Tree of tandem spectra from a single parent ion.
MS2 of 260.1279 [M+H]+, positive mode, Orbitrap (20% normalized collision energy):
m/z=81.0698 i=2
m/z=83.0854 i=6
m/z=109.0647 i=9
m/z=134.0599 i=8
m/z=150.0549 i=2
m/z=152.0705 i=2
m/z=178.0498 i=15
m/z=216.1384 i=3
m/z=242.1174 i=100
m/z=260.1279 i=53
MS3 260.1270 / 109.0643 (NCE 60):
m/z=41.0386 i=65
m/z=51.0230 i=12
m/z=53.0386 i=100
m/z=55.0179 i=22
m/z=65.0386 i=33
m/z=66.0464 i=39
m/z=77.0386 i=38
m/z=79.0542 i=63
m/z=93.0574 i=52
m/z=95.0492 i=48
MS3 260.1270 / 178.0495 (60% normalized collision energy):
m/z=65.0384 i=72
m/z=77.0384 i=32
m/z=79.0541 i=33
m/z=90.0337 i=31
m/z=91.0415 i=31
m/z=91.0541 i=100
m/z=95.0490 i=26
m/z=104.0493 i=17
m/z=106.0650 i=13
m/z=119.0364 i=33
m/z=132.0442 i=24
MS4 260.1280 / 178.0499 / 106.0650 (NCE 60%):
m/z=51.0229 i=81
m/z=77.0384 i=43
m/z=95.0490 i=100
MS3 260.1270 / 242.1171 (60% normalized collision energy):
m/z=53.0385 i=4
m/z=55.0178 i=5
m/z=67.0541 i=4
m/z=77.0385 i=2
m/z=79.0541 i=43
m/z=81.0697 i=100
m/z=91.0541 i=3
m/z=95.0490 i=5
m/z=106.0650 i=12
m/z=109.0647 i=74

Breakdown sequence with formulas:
C15H18NO3+, minus C8H9NO2 gives C7H9O+
C15H18NO3+, minus C6H10 gives C9H8NO3+, minus C2O3 gives C7H8N+
C15H18NO3+, minus H2O gives C15H16NO2+
{"formula": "C15H17NO3", "smiles": "Cc1ccc(NC(=O)C2C3CCCC32)cc1C(=O)O"}
